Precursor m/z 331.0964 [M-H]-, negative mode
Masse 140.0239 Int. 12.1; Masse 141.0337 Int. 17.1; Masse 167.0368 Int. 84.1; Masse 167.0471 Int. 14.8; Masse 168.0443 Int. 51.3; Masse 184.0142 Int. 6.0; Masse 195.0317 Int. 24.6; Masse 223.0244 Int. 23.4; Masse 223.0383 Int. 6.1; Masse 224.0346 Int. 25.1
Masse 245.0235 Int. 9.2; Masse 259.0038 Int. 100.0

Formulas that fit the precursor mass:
C16H17ClN4O2 (-1.0 ppm), C8H22Cl2N8S (-8.6 ppm), C19H21FS2 (-9.6 ppm); 79 CHNOPSFCl formulas within 10 ppm
Predicted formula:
C16H17ClN4O2
Fragment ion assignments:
259.0038 C11H4ClN4O2-, 245.0235 C11H6ClN4O-, 224.0346 C11H4N4O2-, 223.0244 C11H3N4O2-, 195.0317 C10H3N4O-, 168.0443 C11H6NO-
Deduced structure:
CN1C(=O)C(C)(C)COc2ccc(Nc3ncncc3Cl)cc21
Instrument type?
Bruker timsTOF Pro 2
Collision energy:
60 eV
Collision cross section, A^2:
182.7
